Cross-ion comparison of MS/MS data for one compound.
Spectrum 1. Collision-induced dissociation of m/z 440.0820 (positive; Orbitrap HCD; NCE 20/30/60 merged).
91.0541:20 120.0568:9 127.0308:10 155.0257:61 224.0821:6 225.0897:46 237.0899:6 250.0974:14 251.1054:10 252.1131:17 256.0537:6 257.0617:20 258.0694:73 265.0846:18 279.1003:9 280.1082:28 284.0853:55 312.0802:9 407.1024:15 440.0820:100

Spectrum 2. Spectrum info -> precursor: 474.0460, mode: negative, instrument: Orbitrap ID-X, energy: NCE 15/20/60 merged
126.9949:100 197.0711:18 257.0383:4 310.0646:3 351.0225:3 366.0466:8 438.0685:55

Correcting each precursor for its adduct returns 439.0747 from 440.0820 as [M+H]+; 439.0766 from 474.0460 as [M+Cl]-.
FORMULA: C22H18ClN3O3S
FRAGMENTS: from the [M+Cl]- precursor, 438.0685 C22H17ClN3O3S-; 366.0466 C19H13ClN3OS-; 257.0383 C13H9N2O2S-; 126.9949 C6H4ClO-
NAME: 2-(3-chlorophenoxy)-N-(6-methyl-5-oxo-5,6-dihydropyrido[2,3-b][1,5]benzothiazepin-9-yl)propanamide
SMILES: CC(Oc1cccc(Cl)c1)C(=O)Nc1ccc2c(c1)Sc1ncccc1C(=O)N2C
